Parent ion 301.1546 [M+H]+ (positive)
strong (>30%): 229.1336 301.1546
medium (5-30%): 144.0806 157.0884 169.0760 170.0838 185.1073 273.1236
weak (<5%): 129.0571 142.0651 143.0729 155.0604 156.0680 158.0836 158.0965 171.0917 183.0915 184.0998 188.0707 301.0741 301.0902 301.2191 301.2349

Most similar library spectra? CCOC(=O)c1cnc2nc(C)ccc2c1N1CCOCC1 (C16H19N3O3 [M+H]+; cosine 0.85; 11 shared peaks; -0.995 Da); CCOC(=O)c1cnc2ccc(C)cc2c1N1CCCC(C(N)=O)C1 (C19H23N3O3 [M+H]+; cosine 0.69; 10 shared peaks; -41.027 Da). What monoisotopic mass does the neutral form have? 300.1474. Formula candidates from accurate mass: C17H20N2O3 (-0.2 ppm), C14H21FN2O4 (-4.0 ppm), C10H17FN8O2 (+4.9 ppm); 16 CHNOPSFCl formulas within 5 ppm. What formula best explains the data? C17H20N2O3. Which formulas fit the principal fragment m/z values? 229.1336 C14H17N2O+; 185.1073 C12H13N2+; 144.0806 C10H10N+. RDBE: 9. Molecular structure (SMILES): CCOC(=O)c1cnc2ccc(C)cc2c1N1CCOCC1. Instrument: Orbitrap ID-X. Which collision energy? stepped or merged NCE 20/45/60.
